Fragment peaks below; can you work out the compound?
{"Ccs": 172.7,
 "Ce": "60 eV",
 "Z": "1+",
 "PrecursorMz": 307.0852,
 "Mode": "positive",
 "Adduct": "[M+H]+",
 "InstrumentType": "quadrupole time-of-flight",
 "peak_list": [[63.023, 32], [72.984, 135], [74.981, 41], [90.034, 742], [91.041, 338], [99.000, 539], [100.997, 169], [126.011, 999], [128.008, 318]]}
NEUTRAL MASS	306.0771
FRAGMENTS	126.011 C6H5ClN+; 91.041 C6H5N+; 90.034 C6H4N+
FORMULA	C15H15ClN2O3
RDBE	9
GROUPS	ester, pyridine, aryl chloride
SMILES	CC(C)OC(=O)c1ccn(Cc2ccc(Cl)cn2)c(=O)c1
